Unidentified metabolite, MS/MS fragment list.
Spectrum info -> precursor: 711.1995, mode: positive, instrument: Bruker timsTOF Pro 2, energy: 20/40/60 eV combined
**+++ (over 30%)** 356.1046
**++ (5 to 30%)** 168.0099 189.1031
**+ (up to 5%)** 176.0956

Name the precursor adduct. [2M+H]+. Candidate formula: C16H16F3N3OS. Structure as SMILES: FC(F)(F)Cc1ncc(CNc2ccc3c(c2)CCCC(=O)N3)s1.
